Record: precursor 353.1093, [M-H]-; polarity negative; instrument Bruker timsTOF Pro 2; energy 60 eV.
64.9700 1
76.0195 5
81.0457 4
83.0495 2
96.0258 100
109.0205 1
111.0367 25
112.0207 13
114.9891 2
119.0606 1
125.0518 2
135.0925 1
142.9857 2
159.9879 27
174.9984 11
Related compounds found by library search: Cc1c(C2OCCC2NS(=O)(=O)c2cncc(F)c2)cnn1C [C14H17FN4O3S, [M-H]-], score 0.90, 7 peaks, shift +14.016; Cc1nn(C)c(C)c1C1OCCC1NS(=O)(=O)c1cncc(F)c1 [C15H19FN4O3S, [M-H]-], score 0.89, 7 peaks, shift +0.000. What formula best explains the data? C15H19FN4O3S. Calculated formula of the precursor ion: C15H18FN4O3S-. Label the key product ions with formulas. 174.9984 C5H4FN2O2S-; 159.9879 C5H3FNO2S-; 96.0258 C5H3FN-; 81.0457 C4H5N2-; 76.0195 C5H2N-. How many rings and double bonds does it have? 8. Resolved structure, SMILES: Cn1nccc1C1OCCCC1CNS(=O)(=O)c1cncc(F)c1.
